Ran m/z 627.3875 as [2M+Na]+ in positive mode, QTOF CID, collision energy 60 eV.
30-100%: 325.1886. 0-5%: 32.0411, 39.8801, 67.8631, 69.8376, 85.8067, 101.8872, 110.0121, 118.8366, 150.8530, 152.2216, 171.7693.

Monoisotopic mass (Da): 302.1994
Top-ranked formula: C18H26N2O2
Annotate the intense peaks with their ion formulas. 325.1886 C18H26N2NaO2+
Any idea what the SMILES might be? CCC(c1ccccc1)C1CCCN1C(=O)CCNC(C)=O
Name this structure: N-{3-oxo-3-[2-(1-phenylpropyl)pyrrolidin-1-yl]propyl}acetamide
